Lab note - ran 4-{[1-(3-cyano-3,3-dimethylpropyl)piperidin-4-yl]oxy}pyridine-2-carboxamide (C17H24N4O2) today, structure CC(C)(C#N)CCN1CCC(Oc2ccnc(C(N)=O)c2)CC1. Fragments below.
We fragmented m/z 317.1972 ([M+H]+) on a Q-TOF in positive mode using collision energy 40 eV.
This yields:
mz,intensity
82.0642,5
83.0726,13
84.0805,7
94.0292,11
96.0809,33
98.0965,21
111.1045,51
122.0235,13
125.1077,37
139.0500,17
151.1242,17
179.1546,100
234.1248,6
317.1951,18
CCS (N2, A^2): 185.5
